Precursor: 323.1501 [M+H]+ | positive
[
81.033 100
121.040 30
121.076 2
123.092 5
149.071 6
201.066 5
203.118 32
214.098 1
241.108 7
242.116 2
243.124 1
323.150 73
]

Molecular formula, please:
C18H18N4O2
Formula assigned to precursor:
C18H19N4O2+
Fragment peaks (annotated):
241.108 C13H13N4O+; 201.066 C11H9N2O2+; 149.071 C8H9N2O+; 123.092 C7H11N2+; 121.040 C6H5N2O+; 81.033 C5H5O+
Give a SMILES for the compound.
Cn1nc2c(c1C(=O)N(Cc1ccco1)c1ccccn1)CCC2
Instrument:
Orbitrap ID-X
Collision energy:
NCE 20%
